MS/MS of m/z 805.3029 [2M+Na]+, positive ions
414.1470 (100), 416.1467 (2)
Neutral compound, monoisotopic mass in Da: 391.1566. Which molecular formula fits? C19H25N3O4S. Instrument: Bruker timsTOF Pro 2. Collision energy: stepped 20/40/60 eV. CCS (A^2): 279.9.
